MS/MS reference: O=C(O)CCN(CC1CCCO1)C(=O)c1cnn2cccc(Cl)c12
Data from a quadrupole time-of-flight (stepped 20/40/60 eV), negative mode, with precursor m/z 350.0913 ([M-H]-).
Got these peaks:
MZ | abundance [%]
115.0302 | 11.3
151.0067 | 75.8
157.0284 | 6.5
172.0973 | 9.0
242.0940 | 9.8
278.0701 | 100.0
350.0922 | 30.0
